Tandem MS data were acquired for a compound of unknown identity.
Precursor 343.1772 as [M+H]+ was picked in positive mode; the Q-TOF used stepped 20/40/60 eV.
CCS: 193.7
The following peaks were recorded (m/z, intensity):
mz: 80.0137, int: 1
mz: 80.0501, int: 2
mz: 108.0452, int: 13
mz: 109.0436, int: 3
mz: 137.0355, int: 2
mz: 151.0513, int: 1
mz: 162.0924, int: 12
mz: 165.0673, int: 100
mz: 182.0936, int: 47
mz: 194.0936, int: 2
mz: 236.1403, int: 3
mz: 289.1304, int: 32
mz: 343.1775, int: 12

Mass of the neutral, [M+H]+ basis: 343.1772 - 1.0073 = 342.1699 Da
Within 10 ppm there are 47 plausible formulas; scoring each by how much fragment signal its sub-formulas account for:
C11H22N10OS +0.1 ppm, 100%
C15H23FN4O4 -1.2 ppm, 100%
C18H22N4O3 +2.1 ppm, 98%
C11H19FN10O2 +6.7 ppm, 100%
Tied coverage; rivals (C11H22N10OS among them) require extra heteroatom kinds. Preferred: C18H22N4O3, +2.1 ppm, RDBE 10.
Fragment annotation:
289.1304 C14H17N4O3+, loss of C4H6
182.0936 C8H12N3O2+, loss of C10H11NO
165.0673 C8H9N2O2+, loss of C10H14N2O
162.0924 C10H12NO+, loss of C8H11N3O2
108.0452 C6H6NO+, loss of C12H17N3O2
It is N-{[6-(cyclopropylmethoxy)pyridin-3-yl]methyl}-3-methyl-5H,6H,7H-pyrazolo[3,2-b][1,3]oxazine-2-carboxamide, C18H22N4O3; SMILES string C1CC1COc1ccc(CNC(=O)c2nn3c(c2C)OCCC3)cn1.
